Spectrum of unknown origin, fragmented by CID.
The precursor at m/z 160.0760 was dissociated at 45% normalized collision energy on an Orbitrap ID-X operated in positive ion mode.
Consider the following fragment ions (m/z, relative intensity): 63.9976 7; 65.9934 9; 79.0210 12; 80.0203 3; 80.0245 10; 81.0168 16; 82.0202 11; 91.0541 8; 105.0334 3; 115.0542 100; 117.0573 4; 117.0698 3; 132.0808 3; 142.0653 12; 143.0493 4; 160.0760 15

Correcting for [M+H]+, the parent compound comes out at 160.0760 - 1.0073 = 159.0687 Da.
With 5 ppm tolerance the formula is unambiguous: C10H9NO (+1.9 ppm, RDBE 7).
The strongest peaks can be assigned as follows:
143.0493 C10H7O+, loss of ammonia (H3N)
142.0653 C10H8N+, loss of water (H2O)
132.0808 C9H10N+, loss of carbon monoxide (CO)
117.0573 C8H7N+, loss of C2H3O
115.0542 C9H7+, loss of CH3NO
105.0334 C7H5O+, loss of C3H5N; benzoyl
91.0541 C7H7+, loss of C3H3NO; benzyl/tropylium
Which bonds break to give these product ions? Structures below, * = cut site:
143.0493 *C=C1Cc2ccccc2C1=O
132.0808 *C(=CN)Cc1ccccc1*
105.0334 *C(=O)c1ccccc1*
91.0541 *Cc1ccccc1*
Q: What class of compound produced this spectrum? Indanes / Indanones
Conclusion: Drinidene, C10H9NO, NC=C1Cc2ccccc2C1=O.
